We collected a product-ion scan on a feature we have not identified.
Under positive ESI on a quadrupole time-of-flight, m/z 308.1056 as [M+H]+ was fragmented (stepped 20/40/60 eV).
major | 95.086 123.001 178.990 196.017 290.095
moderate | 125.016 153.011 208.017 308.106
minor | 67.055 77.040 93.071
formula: C16H18ClNO3
smiles: C1CCC(CO)(CNC(=O)c2cc3cc(Cl)ccc3o2)C1
name: 5-chloro-N-{[1-(hydroxymethyl)cyclopentyl]methyl}-1-benzofuran-2-carboxamide
